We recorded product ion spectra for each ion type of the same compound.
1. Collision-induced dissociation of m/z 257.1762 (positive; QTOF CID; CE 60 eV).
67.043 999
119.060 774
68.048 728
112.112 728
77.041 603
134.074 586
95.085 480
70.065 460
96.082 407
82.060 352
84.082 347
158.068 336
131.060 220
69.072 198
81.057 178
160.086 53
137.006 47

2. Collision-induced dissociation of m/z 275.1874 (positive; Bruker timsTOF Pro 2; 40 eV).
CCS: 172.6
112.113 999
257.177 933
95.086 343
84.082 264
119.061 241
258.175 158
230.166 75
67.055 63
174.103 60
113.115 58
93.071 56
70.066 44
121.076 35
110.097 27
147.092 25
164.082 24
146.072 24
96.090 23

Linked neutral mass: 274.1795 from 257.1762 as [M+H-H2O]+; 274.1801 from 275.1874 as [M+H]+
FORMULA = C15H22N4O
FRAGMENTS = from the [M+H-H2O]+ precursor, 119.060 C7H7N2+, 112.112 C7H14N+, 95.085 C7H11+, 68.048 C4H6N+, 67.043 C4H5N+
SMILES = CC(N)C1CCCCN1C(=O)c1ccnc(C2CC2)n1
